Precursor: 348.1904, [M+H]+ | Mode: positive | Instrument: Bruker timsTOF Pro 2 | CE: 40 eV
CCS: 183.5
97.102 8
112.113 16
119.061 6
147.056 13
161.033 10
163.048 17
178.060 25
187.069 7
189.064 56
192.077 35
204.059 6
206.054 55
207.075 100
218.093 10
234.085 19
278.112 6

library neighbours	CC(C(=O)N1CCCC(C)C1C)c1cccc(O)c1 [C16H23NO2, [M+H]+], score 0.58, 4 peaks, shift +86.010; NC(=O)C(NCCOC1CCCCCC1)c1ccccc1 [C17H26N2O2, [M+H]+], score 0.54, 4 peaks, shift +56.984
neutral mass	347.1821
candidate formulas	C16H24F3N3O2 (+3.1 ppm), C17H30ClNO4 (-9.3 ppm), C16H30FN3S2 (-9.8 ppm); 36 CHNOPSFCl formulas within 10 ppm
formula	C16H24F3N3O2
fragments	234.085 C9H11F3N3O+; 207.075 C8H10F3N2O+; 206.054 C7H7F3N3O+; 189.064 C8H8F3N2+; 178.060 C6H7F3N3+; 163.048 C6H6F3N2+; 161.033 C6H4F3N2+; 112.113 C7H14N+
name	1-(2,6-dimethylpiperidin-1-yl)-2-[4-(3-hydroxypropyl)-3-(trifluoromethyl)-1H-pyrazol-1-yl]ethan-1-one
smiles	CC1CCCC(C)N1C(=O)Cn1cc(CCCO)c(C(F)(F)F)n1
